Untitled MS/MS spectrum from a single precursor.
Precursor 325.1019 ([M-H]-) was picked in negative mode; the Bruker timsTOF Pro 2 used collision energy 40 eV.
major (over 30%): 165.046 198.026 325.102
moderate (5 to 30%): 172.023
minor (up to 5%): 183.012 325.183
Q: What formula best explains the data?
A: C18H18N2O2S
Q: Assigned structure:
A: c1(-c2cc(C#N)c(NC(=O)C3OC(C)CC3C)s2)ccccc1
Q: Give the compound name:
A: N-(3-cyano-5-phenylthiophen-2-yl)-3,5-dimethyloxolane-2-carboxamide
